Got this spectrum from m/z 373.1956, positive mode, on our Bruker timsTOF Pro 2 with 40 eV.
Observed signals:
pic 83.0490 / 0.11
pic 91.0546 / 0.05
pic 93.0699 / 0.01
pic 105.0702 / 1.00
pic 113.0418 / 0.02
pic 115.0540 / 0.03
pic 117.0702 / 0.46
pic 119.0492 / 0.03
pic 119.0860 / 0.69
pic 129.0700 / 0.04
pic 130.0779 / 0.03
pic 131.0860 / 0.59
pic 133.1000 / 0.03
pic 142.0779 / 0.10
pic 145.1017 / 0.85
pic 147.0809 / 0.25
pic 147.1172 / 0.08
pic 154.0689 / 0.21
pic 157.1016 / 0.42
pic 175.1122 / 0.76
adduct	[M+H]+
precursor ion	C21H29N2O2S+
formula	C21H28N2O2S
groups	amide; benzene ring; thiazole
smiles	Cc1ccc(C2(C(=O)NCc3nc(C(C)(C)C)cs3)CCOCC2)cc1
